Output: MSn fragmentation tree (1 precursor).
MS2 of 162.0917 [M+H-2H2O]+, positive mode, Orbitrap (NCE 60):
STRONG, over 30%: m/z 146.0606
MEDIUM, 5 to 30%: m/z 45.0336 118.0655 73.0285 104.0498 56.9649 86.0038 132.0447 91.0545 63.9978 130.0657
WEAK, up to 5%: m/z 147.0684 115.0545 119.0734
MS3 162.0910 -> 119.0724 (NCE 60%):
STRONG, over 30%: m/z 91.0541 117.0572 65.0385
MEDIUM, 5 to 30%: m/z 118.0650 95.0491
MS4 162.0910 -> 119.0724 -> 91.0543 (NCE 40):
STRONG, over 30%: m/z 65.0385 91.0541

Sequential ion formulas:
C10H12NO+ -(C2H3O)-> C8H9N+ -(CH2N)-> C7H7+
FORMULA	C10H15NO3
SMILES	O=C(O)C1CC(=O)N(C2CCCC2)C1
